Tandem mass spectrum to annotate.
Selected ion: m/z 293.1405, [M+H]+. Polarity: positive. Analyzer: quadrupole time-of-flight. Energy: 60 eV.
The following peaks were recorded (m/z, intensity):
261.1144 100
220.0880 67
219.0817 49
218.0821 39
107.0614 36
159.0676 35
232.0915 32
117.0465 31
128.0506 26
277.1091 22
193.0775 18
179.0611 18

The [M+H]+ assignment implies a neutral mass of 293.1405 - 1.0073 = 292.1332 Da.
Only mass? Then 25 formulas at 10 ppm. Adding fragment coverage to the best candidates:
C14H17FN4O2 -1.1 ppm, 78%
C17H16N4O +2.8 ppm, 92%
C15H21N2O2P -2.9 ppm, 84%
C9H17F5N4O +3.3 ppm, 73%
C16H21ClN2O -3.5 ppm, 74%
Taking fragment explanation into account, C17H16N4O ranks highest (+2.8 ppm; RDBE 12).
Explained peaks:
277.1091 C16H13N4O+, loss of CH4
261.1144 C16H13N4+, loss of methanol (CH4O)
193.0775 C13H9N2+, loss of C4H8N2O
179.0611 C12H7N2+, loss of C5H10N2O
159.0676 C8H7N4+, loss of C9H10O
107.0614 C6H7N2+, loss of C11H10N2O
Confirmed: COc1ccccc1C=Cc1nccc(-c2cnn(C)c2)n1 (C17H16N4O).
